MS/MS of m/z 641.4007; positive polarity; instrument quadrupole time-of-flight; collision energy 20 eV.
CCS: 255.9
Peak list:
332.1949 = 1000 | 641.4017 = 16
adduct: [2M+Na]+
formula: C16H27N3O3
fragments: 332.1949 C16H27N3NaO3+
